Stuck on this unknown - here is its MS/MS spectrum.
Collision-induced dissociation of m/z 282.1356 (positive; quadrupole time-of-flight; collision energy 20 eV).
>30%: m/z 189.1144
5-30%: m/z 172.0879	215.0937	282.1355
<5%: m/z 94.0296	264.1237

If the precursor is [M+H]+, then M = 282.1356 - 1.0073 = 281.1283 Da.
Candidates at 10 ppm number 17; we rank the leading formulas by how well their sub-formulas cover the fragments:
C12H16FN5O2 -1.7 ppm, 100%
C15H15N5O +2.4 ppm, 100%
C11H20FNO6 +3.1 ppm, 100%
C13H20N3O2P -3.5 ppm, 100%
C14H20ClN3O -4.1 ppm, 100%
Fragment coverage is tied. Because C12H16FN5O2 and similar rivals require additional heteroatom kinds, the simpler C15H15N5O is chosen (+2.4 ppm; RDBE 11).
Annotated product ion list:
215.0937 C11H11N4O+, loss of C4H5N
189.1144 C10H13N4+, loss of C5H3NO
172.0879 C10H10N3+, loss of C5H6N2O
Possible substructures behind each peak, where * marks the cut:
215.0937 *C(=O)NCCc1nc(-c2ccccc2)n[nH]1
189.1144 *NCCc1nc(-c2ccccc2)n[nH]1
172.0879 *CCc1nc(-c2ccccc2)n[nH]1
Compound: O=C(NCCc1nc(-c2ccccc2)n[nH]1)c1ccc[nH]1; Formula: C15H15N5O
